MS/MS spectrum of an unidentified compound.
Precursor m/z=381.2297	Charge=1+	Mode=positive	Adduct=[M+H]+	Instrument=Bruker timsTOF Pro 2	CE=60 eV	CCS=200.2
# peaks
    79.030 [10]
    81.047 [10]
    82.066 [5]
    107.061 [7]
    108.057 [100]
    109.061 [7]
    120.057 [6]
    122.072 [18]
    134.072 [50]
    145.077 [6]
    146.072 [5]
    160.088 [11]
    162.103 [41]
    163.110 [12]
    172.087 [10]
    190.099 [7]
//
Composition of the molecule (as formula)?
C22H28N4O2
Which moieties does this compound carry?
amide, aniline nitrogen, benzene ring, piperidine
Propose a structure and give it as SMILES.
Cc1ccc(OC2CCN(C(=O)C3CCN(c4cnccn4)CC3)CC2)cc1
